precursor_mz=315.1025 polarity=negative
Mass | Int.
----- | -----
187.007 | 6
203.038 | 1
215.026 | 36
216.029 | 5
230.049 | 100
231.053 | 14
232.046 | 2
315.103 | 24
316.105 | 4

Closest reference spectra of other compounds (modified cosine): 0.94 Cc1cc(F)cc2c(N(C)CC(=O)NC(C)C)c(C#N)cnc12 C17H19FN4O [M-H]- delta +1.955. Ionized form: [M-H]-. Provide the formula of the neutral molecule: C16H17ClN4O. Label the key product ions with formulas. 230.049 C12H9ClN3-; 187.007 C10H4ClN2-. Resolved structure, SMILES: CC(C)NC(=O)CN(C)c1c(C#N)cnc2ccc(Cl)cc12. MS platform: Bruker timsTOF Pro 2. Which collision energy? 20 eV. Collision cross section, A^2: 168.5.
